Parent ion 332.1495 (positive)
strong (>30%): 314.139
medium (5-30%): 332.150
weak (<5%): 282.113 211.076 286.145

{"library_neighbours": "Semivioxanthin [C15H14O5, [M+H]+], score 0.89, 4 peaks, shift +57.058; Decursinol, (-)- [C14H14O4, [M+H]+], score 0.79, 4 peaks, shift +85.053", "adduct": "[M+H]+", "candidate_formulas": "C18H21NO5 (+0.8 ppm), C11H18F5N5O (-2.8 ppm), C13H22ClN5O3 (+3.3 ppm); 22 CHNOPSFCl formulas within 5 ppm", "formula": "C18H21NO5", "neutral_losses": "H2O (water) to 314.139", "rdbe": "9", "class": "Amaryllidaceae alkaloids / Tazettine-type amaryllidaceae alkaloids", "np_class": "Alkaloids > Tyrosine alkaloids", "smiles": "COC1C=CC23c4cc5c(cc4COC2(O)CN(C)C3C1)OCO5", "name": "Tazettine", "reported_from": "Lycoris radiata, Hippeastrum puniceum, Narcissus tazetta, among others", "instrument": "Orbitrap ID-X", "collision_energy": "NCE 20%"}
